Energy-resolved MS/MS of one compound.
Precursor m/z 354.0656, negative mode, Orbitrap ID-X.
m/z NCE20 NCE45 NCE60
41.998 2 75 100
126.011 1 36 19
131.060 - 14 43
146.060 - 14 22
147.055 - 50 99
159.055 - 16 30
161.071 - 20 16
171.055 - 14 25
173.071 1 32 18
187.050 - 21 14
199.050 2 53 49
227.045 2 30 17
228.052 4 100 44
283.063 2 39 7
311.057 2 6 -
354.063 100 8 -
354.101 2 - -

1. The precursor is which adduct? [M-H]-
2. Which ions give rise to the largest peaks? 283.063 C16H12ClN2O-; 227.045 C12H7N2O3-; 199.050 C11H7N2O2-; 187.050 C10H7N2O2-; 173.071 C10H9N2O-; 161.071 C9H9N2O-; 159.055 C9H7N2O-; 147.055 C8H7N2O-
3. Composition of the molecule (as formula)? C18H14ClN3O3
4. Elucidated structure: Cc1cc(C)c2c3c(oc2n1)C(=O)N(c1cccc(Cl)c1)CC(=O)N3
